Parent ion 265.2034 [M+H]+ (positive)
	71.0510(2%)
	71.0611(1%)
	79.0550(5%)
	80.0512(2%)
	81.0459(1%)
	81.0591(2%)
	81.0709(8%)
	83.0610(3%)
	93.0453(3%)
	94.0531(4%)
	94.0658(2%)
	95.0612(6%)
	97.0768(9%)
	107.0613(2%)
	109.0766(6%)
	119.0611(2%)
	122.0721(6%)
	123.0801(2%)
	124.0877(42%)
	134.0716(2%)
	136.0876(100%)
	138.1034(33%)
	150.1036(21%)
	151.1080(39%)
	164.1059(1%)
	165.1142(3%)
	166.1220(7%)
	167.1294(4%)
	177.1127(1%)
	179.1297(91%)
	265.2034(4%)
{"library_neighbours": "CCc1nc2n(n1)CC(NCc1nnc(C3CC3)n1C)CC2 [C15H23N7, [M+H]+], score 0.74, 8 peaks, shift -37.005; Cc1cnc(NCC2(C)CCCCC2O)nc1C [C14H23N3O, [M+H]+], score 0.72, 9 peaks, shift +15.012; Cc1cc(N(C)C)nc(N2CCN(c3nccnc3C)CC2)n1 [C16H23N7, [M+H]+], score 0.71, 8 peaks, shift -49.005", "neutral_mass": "264.1950", "formula": "C14H24N4O", "fragments": "179.1297 C9H15N4+, 136.0876 C7H10N3+, 124.0877 C6H10N3+", "name": "N,N-dimethyl-4-({methyl[2-(oxolan-2-yl)ethyl]amino}methyl)pyrimidin-2-amine", "smiles": "CN(CCC1CCCO1)Cc1ccnc(N(C)C)n1", "instrument": "Bruker timsTOF Pro 2", "collision_energy": "40 eV"}
